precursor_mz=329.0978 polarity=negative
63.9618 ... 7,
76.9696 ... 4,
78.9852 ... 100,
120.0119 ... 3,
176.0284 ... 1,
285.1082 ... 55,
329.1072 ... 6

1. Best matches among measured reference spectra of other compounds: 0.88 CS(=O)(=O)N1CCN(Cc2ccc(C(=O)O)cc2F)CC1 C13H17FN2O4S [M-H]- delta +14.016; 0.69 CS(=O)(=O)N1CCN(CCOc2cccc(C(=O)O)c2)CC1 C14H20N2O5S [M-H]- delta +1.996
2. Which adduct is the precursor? [M-H]-
3. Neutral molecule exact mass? 330.1050
4. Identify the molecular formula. C14H19FN2O4S
5. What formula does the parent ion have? C14H18FN2O4S-
6. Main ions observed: 285.1082 C13H18FN2O2S-, 78.9852 CH3O2S-, 63.9618 O2S-
7. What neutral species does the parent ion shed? CO2 (carbon dioxide) to 285.1082
8. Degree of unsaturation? 6
9. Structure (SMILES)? CS(=O)(=O)N1CCCN(C(C(=O)O)c2ccc(F)cc2)CC1
10. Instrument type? Orbitrap ID-X
11. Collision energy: NCE 20%
